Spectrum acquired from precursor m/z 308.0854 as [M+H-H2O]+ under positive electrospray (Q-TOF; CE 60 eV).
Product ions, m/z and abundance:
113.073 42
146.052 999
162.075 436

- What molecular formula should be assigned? C14H16FN3O3S
- Peak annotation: 146.052 C10H7F+
- Name: 5-(4-fluorophenyl)-1-[(1-methyl-1H-pyrazol-5-yl)sulfonyl]pyrrolidin-3-ol
- Annotated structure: Cn1nccc1S(=O)(=O)N1CC(O)CC1c1ccc(F)cc1
